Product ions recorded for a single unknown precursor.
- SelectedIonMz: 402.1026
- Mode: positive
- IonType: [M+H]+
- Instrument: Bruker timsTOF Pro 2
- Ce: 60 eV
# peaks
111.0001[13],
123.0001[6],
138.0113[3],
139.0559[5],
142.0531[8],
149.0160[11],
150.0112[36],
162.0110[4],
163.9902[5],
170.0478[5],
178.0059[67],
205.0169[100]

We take [M+H]+, so the intact neutral weighs 402.1026 - 1.0073 = 401.0953 Da.
Note: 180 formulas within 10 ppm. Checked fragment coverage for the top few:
C16H18F3N5S2 -0.6 ppm, 100%
C15H21Cl2N7S -0.7 ppm, 100%
C20H17ClFN3O3 +2.7 ppm, 100%
Tie-break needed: C20H17ClFN3O3 = C16H18F3N5S2 on fragment coverage. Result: C20H17ClFN3O3 (+2.7 ppm, RDBE 13).
Sub-formulas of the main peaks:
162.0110 C9H5ClN+, loss of C11H13FN2O3
139.0559 C8H8FO+, loss of C12H10ClN3O2
111.0001 C6H4Cl+, loss of C14H14FN3O3
Substructures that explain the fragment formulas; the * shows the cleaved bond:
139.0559 *C(=O)C(*)c1ccc(F)cc1
111.0001 *c1ccc(Cl)cc1
Taken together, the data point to COC(=O)C(CNC(=O)c1c[nH]nc1-c1ccc(Cl)cc1)c1ccc(F)cc1 (C20H17ClFN3O3).
